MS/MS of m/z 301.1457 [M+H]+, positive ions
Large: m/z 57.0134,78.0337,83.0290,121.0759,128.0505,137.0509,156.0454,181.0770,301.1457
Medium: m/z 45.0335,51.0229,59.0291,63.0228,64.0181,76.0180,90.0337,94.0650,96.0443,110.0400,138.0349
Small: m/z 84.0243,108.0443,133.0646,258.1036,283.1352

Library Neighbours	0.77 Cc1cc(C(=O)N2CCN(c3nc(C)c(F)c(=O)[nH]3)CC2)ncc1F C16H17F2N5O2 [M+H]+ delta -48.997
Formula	C16H17FN4O
Fragments	181.0770 C9H10FN2O+; 137.0509 C7H6FN2+; 121.0759 C7H9N2+; 110.0400 C6H5FN+; 96.0443 C5H6NO+; 90.0337 C6H4N+; 78.0337 C5H4N+; 63.0228 C5H3+
Smiles	Cc1nc(C(=O)N2CCN(c3ccccn3)CC2)ccc1F
Instrument	Orbitrap ID-X, MSn scans merged into one pseudo-MS2
Collision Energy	stepped or merged NCE 20/40/45/60
